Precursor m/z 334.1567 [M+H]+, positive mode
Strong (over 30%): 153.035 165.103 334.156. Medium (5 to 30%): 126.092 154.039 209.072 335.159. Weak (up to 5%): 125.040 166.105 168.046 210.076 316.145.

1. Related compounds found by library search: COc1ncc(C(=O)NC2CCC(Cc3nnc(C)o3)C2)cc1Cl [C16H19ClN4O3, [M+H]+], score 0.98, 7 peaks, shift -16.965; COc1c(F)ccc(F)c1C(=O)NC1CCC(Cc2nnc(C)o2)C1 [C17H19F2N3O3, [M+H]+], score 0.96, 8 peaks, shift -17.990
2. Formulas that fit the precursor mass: C17H20FN3O3 (+1.7 ppm), C12H23N5O4S (+7.0 ppm), C11H25ClFN3O5 (+8.2 ppm); 48 CHNOPSFCl formulas within 10 ppm
3. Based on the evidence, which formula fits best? C17H20FN3O3
4. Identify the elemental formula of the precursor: C17H21FN3O3+
5. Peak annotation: 165.103 C9H13N2O+, 153.035 C8H6FO2+, 126.092 C7H12NO+
6. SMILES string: COc1cc(C(=O)NC2CCC(Cc3nnc(C)o3)C2)ccc1F
7. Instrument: Bruker timsTOF Pro 2
8. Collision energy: 20 eV
9. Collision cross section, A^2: 176.6
